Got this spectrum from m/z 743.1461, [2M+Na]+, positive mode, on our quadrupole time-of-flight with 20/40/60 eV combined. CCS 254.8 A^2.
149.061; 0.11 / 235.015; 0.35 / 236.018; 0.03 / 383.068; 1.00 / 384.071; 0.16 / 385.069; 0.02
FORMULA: C17H16N2O5S
FRAGMENTS: 149.061 C9H9O2+
SMILES: o1nc(CS(=O)(=O)NC(C)c2ccc3c(c2)OCO3)c2ccccc12
